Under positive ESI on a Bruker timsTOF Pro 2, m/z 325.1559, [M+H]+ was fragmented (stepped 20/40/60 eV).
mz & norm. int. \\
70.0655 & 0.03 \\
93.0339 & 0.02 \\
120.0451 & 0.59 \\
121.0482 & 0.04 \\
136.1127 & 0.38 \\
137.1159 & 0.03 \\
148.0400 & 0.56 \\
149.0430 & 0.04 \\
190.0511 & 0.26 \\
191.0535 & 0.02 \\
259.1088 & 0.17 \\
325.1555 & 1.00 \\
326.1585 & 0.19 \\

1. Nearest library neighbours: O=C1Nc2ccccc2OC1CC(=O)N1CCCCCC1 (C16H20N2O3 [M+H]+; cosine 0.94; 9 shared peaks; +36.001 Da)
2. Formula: C19H20N2O3
3. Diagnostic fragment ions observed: 70.0655 = pyrrolinium (proline/pyrrolidine immonium)
4. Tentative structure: O=C1Nc2ccccc2OC1CC(=O)N1CC2C3C=CC(C3)C2C1
